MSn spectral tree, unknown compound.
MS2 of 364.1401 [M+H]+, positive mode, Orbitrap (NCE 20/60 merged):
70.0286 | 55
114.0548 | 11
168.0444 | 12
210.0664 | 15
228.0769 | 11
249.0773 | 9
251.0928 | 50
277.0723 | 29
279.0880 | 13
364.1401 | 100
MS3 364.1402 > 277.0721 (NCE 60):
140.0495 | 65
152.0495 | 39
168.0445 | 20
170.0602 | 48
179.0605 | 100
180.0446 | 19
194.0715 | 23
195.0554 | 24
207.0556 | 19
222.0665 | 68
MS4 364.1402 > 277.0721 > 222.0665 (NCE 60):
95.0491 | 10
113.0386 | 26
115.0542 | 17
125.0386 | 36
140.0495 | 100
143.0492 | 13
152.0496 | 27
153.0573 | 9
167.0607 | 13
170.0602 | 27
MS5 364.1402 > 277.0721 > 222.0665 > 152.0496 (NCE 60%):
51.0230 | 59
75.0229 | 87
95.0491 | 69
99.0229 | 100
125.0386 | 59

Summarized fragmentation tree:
C19H18N5O3+ -(C4H9NO)-> C15H9N4O2+ -(C2HNO)-> C13H8N3O+
Deduce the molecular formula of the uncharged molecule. C19H17N5O3. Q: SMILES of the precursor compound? c1cc(-c2ccc3oc(N)nc3c2)cn2c(C(=O)N3CCOCC3)cnc12. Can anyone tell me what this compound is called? Serabelisib.
